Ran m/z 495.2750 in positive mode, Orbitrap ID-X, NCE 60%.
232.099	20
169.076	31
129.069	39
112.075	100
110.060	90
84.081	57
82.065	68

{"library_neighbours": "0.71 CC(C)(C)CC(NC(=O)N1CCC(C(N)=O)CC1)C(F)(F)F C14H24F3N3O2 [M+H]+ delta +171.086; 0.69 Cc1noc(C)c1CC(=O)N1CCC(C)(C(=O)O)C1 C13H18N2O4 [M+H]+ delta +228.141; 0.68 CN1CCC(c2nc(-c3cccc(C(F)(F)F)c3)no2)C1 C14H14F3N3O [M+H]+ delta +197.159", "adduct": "[M+H]+", "neutral_mass": "494.2682", "candidate_formulas": "C25H41F3O4S (-0.1 ppm), C31H34N4O2 (-0.9 ppm), C19H42F3N4O3PS (+2.0 ppm), C27H30N10 (+4.5 ppm); 88 CHNOPSFCl formulas within 5 ppm", "formula": "C31H34N4O2", "smiles": "CCC(=C(c1ccc(OCCNCC=CC(=O)N(C)C)cc1)c1ccc2[nH]ncc2c1)c1ccccc1"}
